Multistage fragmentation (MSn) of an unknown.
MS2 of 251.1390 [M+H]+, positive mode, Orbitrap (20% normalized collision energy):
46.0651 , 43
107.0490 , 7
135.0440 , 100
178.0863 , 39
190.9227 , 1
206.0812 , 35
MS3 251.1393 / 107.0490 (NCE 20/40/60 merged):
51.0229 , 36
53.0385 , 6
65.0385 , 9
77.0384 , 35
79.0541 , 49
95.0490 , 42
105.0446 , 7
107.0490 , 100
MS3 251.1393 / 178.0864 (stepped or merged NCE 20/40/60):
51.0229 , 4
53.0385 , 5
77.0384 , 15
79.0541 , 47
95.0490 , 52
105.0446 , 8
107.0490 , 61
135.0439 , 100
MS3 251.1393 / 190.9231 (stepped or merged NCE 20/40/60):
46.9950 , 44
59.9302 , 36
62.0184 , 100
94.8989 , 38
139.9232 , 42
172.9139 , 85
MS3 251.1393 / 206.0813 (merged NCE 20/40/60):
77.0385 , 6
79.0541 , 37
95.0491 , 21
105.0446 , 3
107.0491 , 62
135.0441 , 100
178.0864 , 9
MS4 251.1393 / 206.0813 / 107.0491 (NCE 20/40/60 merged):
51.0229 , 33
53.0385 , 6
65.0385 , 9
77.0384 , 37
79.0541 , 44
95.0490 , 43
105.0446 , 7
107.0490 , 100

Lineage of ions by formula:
C13H19N2O3+, minus C6H12N2O2 gives C7H7O+
C13H19N2O3+, minus C3H7NO gives C10H12NO2+
C13H19N2O3+, minus C2H7N gives C11H12NO3+, minus C4H5NO2 gives C7H7O+
FORMULA: C13H18N2O3
SMILES: C(=O)(NC(C)C(=O)N(C)C)c1ccoc1C1CC1
